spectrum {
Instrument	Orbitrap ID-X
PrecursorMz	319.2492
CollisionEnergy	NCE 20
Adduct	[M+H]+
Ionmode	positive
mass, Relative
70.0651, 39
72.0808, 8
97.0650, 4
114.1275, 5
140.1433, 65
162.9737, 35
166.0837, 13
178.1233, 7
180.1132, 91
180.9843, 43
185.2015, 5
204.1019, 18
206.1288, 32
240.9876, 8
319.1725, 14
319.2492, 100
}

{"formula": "C18H30N4O", "smiles": "CC1CCN(C(=O)Nc2cc(C(C)(C)C)nn2C)CC12CCC2"}
